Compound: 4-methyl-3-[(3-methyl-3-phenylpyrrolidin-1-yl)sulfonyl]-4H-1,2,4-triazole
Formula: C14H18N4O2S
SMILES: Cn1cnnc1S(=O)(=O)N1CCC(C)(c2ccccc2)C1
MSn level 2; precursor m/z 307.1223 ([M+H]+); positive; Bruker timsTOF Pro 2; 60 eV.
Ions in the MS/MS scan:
-----
MZ = 77.039 h = 9
MZ = 83.049 h = 21
MZ = 84.056 h = 62
MZ = 91.055 h = 100
MZ = 103.055 h = 9
MZ = 105.071 h = 22
MZ = 115.055 h = 54
MZ = 117.058 h = 9
MZ = 117.072 h = 32
MZ = 128.063 h = 24
MZ = 129.070 h = 28
MZ = 130.079 h = 17
MZ = 144.081 h = 11
MZ = 146.002 h = 14
MZ = 163.029 h = 8
-----
Ion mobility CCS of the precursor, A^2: 160.8
